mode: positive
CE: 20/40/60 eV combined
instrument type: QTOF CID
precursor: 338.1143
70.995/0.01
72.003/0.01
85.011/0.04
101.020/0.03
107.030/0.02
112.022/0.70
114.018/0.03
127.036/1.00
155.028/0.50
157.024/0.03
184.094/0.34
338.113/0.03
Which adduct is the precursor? [M+H]+
Candidate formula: C16H17F2N3OS
Determine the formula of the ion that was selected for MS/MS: C16H18F2N3OS+
SMILES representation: c1(F)cc(F)ccc1CN(C(=O)NCc1ncc(C)s1)C1CC1
